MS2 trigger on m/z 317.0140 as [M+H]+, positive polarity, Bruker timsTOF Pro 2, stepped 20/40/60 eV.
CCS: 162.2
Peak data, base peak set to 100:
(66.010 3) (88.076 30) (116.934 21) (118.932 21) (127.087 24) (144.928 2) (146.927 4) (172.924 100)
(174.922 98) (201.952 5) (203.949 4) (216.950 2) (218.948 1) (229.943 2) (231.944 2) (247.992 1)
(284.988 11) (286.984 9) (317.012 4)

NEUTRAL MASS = 316.0059
PRECURSOR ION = C11H14BrN2O4+
FRAGMENTS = 172.924 C5H2BrO2+; 127.087 C6H11N2O+; 88.076 C4H10NO+
FORMULA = C11H13BrN2O4
RDBE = 6
GROUPS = amide, lactam, methoxy, furan, aryl bromide
SMILES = COCCN1CN(C(=O)c2ccc(Br)o2)CC1=O
